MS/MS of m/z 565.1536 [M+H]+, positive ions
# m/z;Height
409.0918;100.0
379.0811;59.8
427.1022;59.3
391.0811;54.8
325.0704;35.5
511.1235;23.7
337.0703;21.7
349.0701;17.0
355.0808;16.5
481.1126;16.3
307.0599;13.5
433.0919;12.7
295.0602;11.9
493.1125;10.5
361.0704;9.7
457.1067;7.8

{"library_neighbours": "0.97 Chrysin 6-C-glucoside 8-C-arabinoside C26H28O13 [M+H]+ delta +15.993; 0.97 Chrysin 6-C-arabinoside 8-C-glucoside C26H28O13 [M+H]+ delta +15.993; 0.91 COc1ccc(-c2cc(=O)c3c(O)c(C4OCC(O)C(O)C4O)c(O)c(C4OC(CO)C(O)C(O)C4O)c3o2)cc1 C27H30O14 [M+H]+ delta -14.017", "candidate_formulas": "C25H25N8O4PS (+1.1 ppm), C26H28O14 (-2.8 ppm), C13H26F6N10O4S2 (-3.7 ppm), C15H30ClF4N6O8P (-4.3 ppm); 384 CHNOPSFCl formulas within 5 ppm", "formula": "C26H28O14", "class": "Flavonoid glycosides", "smiles": "O=c1cc(-c2ccc(O)cc2)oc2c(C3OC(CO)C(O)C(O)C3O)c(O)c(C3OCC(O)C(O)C3O)c(O)c12", "name": "Vicenin-1", "reported_from": "Passiflora incarnata, Vicia faba, among others", "instrument": "Orbitrap ID-X", "collision_energy": "NCE 30%"}
